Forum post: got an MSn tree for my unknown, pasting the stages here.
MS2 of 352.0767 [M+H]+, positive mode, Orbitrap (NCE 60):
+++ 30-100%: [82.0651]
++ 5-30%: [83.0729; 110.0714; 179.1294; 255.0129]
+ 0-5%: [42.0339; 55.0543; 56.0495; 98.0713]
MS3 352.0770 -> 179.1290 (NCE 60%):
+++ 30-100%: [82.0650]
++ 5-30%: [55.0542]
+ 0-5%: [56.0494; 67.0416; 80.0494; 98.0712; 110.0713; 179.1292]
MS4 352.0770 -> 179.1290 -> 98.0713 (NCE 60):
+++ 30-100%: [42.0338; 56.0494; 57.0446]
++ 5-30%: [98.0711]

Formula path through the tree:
C14H19BrN5O+ -(C5H4BrNO)-> C9H15N4+ -(C5H7N)-> C4H8N3+
{"formula": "C14H18BrN5O", "smiles": "Cc1nnc(CN2CCC(Oc3ccncc3Br)C2)n1C"}
